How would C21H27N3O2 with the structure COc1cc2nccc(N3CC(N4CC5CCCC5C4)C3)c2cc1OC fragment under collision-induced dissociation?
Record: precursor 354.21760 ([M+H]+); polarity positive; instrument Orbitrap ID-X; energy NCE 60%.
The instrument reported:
**Intense, 30-100%** 124.11165 [C8H14N+] / 217.09727 [C12H13N2O2+]
**Moderate, 5-30%** 58.06481 [C3H8N+] / 81.06945 [C6H9+] / 84.08034 [C5H10N+] / 96.08030 [C6H10N+] / 105.06951 [C8H9+] / 173.07093 [C10H9N2O+] / 186.07862 [C11H10N2O+] / 201.06580 [C11H9N2O2+] / 202.07360 [C11H10N2O2+]
**Faint, 0-5%** 95.08509 [C7H11+]
